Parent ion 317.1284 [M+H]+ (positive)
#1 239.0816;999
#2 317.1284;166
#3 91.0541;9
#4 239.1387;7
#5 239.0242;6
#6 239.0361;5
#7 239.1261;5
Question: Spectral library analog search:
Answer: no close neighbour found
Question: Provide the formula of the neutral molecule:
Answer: C20H16N2O2
Question: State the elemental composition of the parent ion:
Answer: C20H17N2O2+
Question: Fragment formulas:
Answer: 239.0816 C14H11N2O2+
Question: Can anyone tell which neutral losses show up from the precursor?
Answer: C6H6 (benzene) to 239.0816
Question: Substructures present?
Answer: nitrile; benzene ring; pyridine
Question: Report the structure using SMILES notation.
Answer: Cc1c(C#N)c(O)c(Cc2ccccc2)c(=O)n1-c1ccccc1
Question: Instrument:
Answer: Orbitrap ID-X
Question: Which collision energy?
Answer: 30% (normalized)
